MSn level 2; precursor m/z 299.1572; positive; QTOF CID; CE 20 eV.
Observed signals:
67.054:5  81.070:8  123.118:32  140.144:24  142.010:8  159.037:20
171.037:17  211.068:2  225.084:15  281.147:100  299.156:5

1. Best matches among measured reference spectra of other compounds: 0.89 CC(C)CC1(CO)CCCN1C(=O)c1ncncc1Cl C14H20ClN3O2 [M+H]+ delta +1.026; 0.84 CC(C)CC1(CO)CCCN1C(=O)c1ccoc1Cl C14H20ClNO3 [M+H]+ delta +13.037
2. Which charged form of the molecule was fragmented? [M+H]+
3. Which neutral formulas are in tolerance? C10H26N4O2S2 (+0.7 ppm), C18H22N2S (-1.5 ppm), C15H20F2N2O2 (+2.1 ppm); 25 CHNOPSFCl formulas within 10 ppm
4. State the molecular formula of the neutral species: C15H20F2N2O2
5. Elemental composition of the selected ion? C15H21F2N2O2+
6. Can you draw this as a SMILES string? CC(C)CC1(CO)CCCN1C(=O)c1ncc(F)cc1F
